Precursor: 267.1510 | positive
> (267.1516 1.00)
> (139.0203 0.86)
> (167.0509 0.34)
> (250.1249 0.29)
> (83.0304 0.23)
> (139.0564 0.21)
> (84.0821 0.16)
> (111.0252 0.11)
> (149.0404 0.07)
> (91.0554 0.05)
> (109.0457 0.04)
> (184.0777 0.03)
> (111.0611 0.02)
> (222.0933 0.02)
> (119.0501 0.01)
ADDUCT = [M+H]+
FORMULA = C14H19FN2O2
FRAGMENTS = 250.1249 C14H17FNO2+; 167.0509 C9H8FO2+; 139.0203 C7H4FO2+
NAME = 2-ethoxy-3-fluoro-N-[(pyrrolidin-2-yl)methyl]benzamide
SMILES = CCOc1c(F)cccc1C(=O)NCC1CCCN1
INSTRUMENT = Bruker timsTOF Pro 2
COLLISION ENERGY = 20/40/60 eV combined
CCS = 161.5
